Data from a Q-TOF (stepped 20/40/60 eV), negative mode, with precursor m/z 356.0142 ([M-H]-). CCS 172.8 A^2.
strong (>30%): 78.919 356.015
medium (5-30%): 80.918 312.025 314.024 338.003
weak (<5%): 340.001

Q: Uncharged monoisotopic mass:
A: 357.0212
Q: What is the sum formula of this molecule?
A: C14H16BrNO5
Q: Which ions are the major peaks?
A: 338.003 C14H13BrNO4-; 312.025 C13H15BrNO3-; 78.919 Br-
Q: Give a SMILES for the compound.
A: COc1cc(CNC(=O)C2CC2C(=O)O)cc(Br)c1OC
